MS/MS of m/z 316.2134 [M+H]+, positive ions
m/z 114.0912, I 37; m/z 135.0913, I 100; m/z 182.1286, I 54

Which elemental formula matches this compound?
C17H25N5O
Precursor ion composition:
C17H26N5O+
Structural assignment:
C1C(Cn2cccn2)CC(O)C1NCc1cc(C2CCC2)[nH]n1
Instrument:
Orbitrap ID-X
CE:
NCE 30%
